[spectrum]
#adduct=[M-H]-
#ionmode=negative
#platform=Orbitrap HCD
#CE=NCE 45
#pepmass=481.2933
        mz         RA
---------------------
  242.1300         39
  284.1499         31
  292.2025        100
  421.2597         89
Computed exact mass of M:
482.3005
Formulas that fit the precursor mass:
C26H38N6O3 (+0.1 ppm), C18H39F5N6O3 (+0.4 ppm), C19H43FN8OS2 (+4.2 ppm), C16H39ClF4N10 (+4.6 ppm); 50 CHNOPSFCl formulas within 5 ppm
Which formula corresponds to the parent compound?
C26H38N6O3
Predicted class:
Amino acids, peptides, and analogues
Structural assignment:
C1C2CC3CC1CC(C(=O)NC(CCCN=C(N)N)C(=O)NC(Cc1ccccc1)C(N)=O)(C2)C3
